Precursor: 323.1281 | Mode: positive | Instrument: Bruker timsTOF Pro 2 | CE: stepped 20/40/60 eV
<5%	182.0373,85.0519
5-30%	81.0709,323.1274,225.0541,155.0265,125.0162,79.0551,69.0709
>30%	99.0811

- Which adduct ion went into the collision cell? [M+H]+
- Which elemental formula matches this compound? C15H19ClN4O2
- What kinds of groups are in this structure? benzene ring; aryl chloride
- Structure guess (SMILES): Cc1ccc(Cl)cc1OCc1nnnn1CC1CCOCC1
- Annotated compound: 5-[(5-chloro-2-methylphenoxy)methyl]-1-[(oxan-4-yl)methyl]-1H-1,2,3,4-tetrazole
